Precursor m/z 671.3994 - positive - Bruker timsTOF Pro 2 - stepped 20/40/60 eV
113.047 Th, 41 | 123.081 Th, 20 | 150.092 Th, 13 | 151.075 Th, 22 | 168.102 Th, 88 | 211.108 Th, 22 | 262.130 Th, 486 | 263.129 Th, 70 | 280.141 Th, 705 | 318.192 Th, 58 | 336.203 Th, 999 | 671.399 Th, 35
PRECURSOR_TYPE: [2M+H]+
What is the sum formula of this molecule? C16H25N5O3
Peak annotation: 336.203 C16H26N5O3+; 280.141 C12H18N5O3+; 262.130 C12H16N5O2+
Structure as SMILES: CC(C)(C)n1cnc(C(=O)NC2CCC(=O)NC2C2CCCO2)n1
Which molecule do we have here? 1-tert-butyl-N-[6-oxo-2-(oxolan-2-yl)piperidin-3-yl]-1H-1,2,4-triazole-3-carboxamide
